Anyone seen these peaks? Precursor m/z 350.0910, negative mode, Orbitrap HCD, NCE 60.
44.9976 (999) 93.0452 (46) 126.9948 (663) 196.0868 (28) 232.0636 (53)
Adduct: [M+HCOO]-
Candidate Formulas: C14H16N3O3P (-0.4 ppm), C15H16ClN3O2 (-1.0 ppm), C12H20Cl2F3N (+1.0 ppm), C10H17Cl2N7 (+1.8 ppm), C10H19ClF3N3S (-4.0 ppm); 22 CHNOPSFCl formulas within 5 ppm
Formula: C15H16ClN3O2
Smiles: Cc1cc(CNC(=O)C(C)Oc2cccc(Cl)c2)ncn1
